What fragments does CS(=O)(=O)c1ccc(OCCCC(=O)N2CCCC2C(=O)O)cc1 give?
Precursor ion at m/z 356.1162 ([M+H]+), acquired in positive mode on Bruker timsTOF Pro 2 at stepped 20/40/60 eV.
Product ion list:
dominant (30-100%) | 70.066 [C4H8N+] / 116.071 [C5H10NO2+] / 184.097 [C9H14NO3+] / 310.111 [C15H20NO4S+] / 356.117 [C16H22NO6S+]
intermediate (5-30%) | 114.056 [C5H8NO2+] / 173.027 [C7H9O3S+] / 241.054 [C11H13O4S+]
